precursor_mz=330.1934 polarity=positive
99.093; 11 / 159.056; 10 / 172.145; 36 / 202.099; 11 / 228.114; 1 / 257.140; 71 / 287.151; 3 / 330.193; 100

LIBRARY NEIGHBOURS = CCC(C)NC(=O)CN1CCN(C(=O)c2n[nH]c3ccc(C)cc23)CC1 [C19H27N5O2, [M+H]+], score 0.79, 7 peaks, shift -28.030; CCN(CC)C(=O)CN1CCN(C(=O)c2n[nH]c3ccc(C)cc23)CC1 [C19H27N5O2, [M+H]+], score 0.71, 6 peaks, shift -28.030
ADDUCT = [M+H]+
NEUTRAL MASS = 329.1852
FORMULA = C17H23N5O2
SMILES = CCNC(=O)CN1CCN(C(=O)c2n[nH]c3ccc(C)cc23)CC1
INSTRUMENT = Bruker timsTOF Pro 2
COLLISION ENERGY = 20 eV
